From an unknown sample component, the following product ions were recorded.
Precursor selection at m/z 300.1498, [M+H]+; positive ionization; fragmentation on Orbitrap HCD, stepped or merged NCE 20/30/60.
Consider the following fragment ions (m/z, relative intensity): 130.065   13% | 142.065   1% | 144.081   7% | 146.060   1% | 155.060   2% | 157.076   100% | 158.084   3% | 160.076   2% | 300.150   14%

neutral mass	299.1422
fragments	158.084 C10H10N2+, 157.076 C10H9N2+, 144.081 C10H10N+, 130.065 C9H8N+
formula	C20H17N3
rdbe	14
name	bis(quinolylmethyl)amine
smiles	c1ccc2nc(CNCc3ccc4ccccc4n3)ccc2c1
